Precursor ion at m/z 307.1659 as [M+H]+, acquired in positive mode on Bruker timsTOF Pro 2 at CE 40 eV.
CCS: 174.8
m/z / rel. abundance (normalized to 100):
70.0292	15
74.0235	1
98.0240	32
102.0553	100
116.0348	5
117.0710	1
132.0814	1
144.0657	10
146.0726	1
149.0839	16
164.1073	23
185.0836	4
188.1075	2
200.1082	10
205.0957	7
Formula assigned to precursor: C16H23N2O4+
Which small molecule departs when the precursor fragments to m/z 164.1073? C6H9NO3
Give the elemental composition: C16H22N2O4
Double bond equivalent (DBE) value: 7
Groups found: amide; methoxy; carbamate; benzene ring
Q: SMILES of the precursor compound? CCOC(=O)NCCC(=O)Nc1c(OC)ccc2c1CCC2
